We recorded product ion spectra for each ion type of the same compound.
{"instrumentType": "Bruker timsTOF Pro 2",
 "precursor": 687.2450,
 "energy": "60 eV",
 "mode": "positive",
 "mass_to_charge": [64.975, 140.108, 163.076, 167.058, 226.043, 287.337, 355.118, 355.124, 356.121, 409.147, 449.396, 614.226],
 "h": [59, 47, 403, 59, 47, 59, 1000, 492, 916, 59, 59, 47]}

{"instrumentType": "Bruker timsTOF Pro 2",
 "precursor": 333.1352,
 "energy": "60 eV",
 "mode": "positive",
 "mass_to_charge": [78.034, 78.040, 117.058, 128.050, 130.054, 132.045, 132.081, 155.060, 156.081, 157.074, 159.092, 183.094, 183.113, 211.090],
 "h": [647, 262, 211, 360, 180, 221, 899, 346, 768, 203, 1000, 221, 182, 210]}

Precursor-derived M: 332.1279 from 687.2450 as [2M+Na]+, 332.1279 from 333.1352 as [M+H]+.
formula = C19H16N4O2
fragments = from the [2M+Na]+ precursor, 355.118 C19H16N4NaO2+, 167.058 C9H8N2Na+
smiles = c1cn(CC)c2ccc(NC(=O)c3cnc4ccccn4c3=O)cc12
name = N-(1-ethyl-1H-indol-5-yl)-4-oxo-4H-pyrido[1,2-a]pyrimidine-3-carboxamide
